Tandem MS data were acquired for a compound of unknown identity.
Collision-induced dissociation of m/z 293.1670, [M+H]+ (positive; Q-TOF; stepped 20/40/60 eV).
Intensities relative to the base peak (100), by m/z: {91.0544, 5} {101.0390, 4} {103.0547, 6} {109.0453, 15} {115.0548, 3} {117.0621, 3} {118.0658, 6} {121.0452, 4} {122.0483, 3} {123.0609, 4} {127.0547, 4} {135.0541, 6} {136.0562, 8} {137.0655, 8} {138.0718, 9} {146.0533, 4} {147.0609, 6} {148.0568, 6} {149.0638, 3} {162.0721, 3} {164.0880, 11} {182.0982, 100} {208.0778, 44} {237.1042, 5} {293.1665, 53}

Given [M+H]+, one obtains M = 293.1670 - 1.0073 = 292.1597 Da.
Considering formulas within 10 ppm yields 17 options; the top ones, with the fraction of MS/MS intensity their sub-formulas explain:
C16H21FN2O2 +3.5 ppm, 94%
C11H22ClFN6 +6.4 ppm, 57%
C9H18F2N8O +8.8 ppm, 69%
The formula C16H21FN2O2 best accounts for the observed fragments, at +3.5 ppm and RDBE 7.
Working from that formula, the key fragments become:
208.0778 C11H11FNO2+, loss of C5H11N
182.0982 C10H13FNO+, loss of C6H9NO
164.0880 C10H11FN+, loss of C6H11NO2
138.0718 C8H9FN+, loss of C8H13NO2
137.0655 C8H8FN+, loss of C8H14NO2
136.0562 C8H7FN+, loss of C8H15NO2
109.0453 C7H6F+, loss of C9H16N2O2; fluorobenzyl
Fragment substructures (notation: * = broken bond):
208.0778 *C(=O)N1CCOC(c2cccc(F)c2)C1
182.0982 *N1CCOC(c2cccc(F)c2)C1
109.0453 *C(*)c1cccc(F)c1
All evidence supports C16H21FN2O2 with the connectivity O=C(NCCC1CC1)N1CCOC(c2cccc(F)c2)C1.
